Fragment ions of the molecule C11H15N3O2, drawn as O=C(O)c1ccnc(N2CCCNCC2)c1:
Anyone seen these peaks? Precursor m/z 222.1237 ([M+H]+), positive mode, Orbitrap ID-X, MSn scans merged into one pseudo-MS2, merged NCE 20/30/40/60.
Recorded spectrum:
# Intense, over 30%
151.0502 [C7H7N2O2+],165.0659 [C8H9N2O2+],179.0816 [C9H11N2O2+],222.1241 [C11H16N3O2+]
# Moderate, 5 to 30%
58.0651 [C3H8N+],66.0337 [C4H4N+]
# Faint, up to 5%
76.0181 [C5H2N+],78.0338 [C5H4N+],105.0447 [C6H5N2+],119.0604 [C7H7N2+],133.0397 [C7H5N2O+]
